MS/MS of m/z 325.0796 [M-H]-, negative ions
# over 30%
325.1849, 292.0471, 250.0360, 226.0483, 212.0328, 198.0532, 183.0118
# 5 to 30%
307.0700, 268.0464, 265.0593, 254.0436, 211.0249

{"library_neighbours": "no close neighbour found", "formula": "C15H13F3N2O3", "fragments": "292.0471 C14H7F3N2O2-; 250.0360 C12H5F3N2O-; 212.0328 C10H5F3NO-", "rdbe": "9", "instrument": "Orbitrap ID-X", "collision_energy": "NCE 45"}
